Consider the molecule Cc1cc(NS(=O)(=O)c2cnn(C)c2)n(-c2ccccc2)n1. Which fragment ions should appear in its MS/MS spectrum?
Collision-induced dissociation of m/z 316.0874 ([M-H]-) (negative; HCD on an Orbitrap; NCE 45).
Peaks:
m/z 316.0883 (I 177)[C14H14N5O2S-] m/z 171.0804 (I 260) m/z 145.0078 (I 999)[C4H5N2O2S-] m/z 81.0457 (I 568)[C4H5N2-] m/z 63.9623 (I 92)[O2S-] m/z 54.0347 (I 37).
